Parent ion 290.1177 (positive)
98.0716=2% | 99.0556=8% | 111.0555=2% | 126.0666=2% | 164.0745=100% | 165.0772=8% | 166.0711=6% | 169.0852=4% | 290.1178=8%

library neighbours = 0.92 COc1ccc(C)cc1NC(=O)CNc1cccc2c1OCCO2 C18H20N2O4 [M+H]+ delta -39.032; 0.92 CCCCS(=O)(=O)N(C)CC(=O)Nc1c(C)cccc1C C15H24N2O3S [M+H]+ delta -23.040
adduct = [M+H]+
candidate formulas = C10H17FN5O2P (+0.1 ppm), C11H19N3O4S (+2.8 ppm), C14H16ClN5 (+3.5 ppm), C12H12FN7O (+5.8 ppm); 33 CHNOPSFCl formulas within 10 ppm
formula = C11H19N3O4S
smiles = CCCCS(=O)(=O)N(C)CC(=O)Nc1cc(C)on1
instrument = Bruker timsTOF Pro 2
collision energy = stepped 20/40/60 eV
ccs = 165.6
